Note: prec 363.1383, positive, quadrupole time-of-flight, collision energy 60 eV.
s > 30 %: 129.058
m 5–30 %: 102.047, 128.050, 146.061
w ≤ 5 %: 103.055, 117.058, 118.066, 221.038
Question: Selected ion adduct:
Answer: [M+H]+
Question: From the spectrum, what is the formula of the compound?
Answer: C18H22N2O4S
Question: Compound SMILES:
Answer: CCOC(=O)CCN(CC1CC1)S(=O)(=O)c1cccc2cnccc12
Question: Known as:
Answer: ethyl 3-[N-(cyclopropylmethyl)isoquinoline-5-sulfonamido]propanoate
